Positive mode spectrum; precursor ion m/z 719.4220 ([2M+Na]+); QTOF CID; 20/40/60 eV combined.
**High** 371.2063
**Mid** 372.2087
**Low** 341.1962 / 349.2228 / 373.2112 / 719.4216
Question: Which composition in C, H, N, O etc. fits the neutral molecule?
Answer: C18H28N4O3
Question: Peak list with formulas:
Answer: 371.2063 C18H28N4NaO3+
Question: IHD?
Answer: 7
